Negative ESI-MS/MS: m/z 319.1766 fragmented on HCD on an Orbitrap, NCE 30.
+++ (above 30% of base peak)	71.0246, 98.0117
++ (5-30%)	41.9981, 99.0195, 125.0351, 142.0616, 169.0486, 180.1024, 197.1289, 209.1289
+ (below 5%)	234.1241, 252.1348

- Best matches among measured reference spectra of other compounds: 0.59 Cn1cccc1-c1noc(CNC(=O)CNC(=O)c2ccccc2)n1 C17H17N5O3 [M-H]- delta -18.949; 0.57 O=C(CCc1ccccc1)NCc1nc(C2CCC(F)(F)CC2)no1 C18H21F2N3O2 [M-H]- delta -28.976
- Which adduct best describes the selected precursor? [M-H]-
- Formula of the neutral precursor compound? C16H24N4O3
- Exercise: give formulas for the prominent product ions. 125.0351 C5H5N2O2-; 71.0246 C2H3N2O-; 41.9981 CNO-
- Any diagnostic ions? 41.9981 = cyanate
- From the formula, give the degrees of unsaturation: 7
- Deduced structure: CC(NC(=O)C1CCCCC1)C(=O)NCc1nc(C2CC2)no1
